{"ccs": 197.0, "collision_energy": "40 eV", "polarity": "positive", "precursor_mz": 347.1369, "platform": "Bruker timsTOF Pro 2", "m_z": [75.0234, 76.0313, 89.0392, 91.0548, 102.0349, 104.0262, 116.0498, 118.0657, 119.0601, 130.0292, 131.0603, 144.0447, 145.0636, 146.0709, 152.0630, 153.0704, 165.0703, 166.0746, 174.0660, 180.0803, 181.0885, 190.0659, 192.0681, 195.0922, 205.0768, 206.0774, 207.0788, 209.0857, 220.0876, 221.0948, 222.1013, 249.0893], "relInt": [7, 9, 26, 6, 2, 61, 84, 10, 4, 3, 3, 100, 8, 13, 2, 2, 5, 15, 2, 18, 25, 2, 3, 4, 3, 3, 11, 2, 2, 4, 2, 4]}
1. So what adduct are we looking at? [M+H]+
2. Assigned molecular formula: C17H14N8O
3. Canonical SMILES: c1(C(=O)Nc2ccc(-n3cnnn3)c(C)c2)ccc(-n2ccnn2)cc1
